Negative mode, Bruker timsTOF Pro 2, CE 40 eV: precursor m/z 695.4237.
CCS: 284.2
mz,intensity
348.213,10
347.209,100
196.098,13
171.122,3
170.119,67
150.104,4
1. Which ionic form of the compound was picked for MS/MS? [2M-H]-
2. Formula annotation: C18H28N4O3
3. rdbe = 7
4. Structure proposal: CC(C)Cc1ncc(NC(=O)NC(C)C2CC(C(=O)O)C2(C)C)cn1
